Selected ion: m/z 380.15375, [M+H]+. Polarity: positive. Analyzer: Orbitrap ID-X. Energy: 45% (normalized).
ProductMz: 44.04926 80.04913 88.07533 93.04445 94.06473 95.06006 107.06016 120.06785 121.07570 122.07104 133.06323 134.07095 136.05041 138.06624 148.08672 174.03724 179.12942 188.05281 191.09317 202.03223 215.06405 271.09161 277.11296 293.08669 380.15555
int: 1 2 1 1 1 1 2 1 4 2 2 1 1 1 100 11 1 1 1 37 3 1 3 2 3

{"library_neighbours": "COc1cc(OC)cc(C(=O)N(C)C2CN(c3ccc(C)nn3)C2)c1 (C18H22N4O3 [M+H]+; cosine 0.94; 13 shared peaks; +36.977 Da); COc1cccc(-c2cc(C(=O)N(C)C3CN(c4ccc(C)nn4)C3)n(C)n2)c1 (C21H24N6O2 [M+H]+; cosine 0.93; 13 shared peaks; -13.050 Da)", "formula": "C20H21N5OS", "groups": "amide, benzene ring, thiazole", "smiles": "Cc1ccc(N2CC(N(C)C(=O)c3sc(-c4ccccc4)nc3C)C2)nn1"}
